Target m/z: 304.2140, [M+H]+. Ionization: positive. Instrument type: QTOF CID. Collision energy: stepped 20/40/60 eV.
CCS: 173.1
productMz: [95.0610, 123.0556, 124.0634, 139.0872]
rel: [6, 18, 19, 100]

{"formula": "C16H25N5O", "precursor_ion": "C16H26N5O+", "smiles": "COc1c(CN2CCCC(n3cc(C)cn3)C2)c(C)nn1C", "name": "1-[(5-methoxy-1,3-dimethyl-1H-pyrazol-4-yl)methyl]-3-(4-methyl-1H-pyrazol-1-yl)piperidine"}
